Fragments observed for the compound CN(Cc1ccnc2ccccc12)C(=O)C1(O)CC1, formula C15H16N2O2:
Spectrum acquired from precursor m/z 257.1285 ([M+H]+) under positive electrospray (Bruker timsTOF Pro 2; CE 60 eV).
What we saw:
77.038 10 C6H5+
90.046 3
103.054 11
104.049 3
115.055 27
117.058 8
128.050 8 C9H6N+
129.058 7 C9H7N+
130.066 100 C9H8N+
142.066 24 C10H8N+
143.073 55 C10H9N+
154.066 7 C11H8N+
156.069 13 C10H8N2+
156.080 3 C11H10N+
157.076 14 C10H9N2+
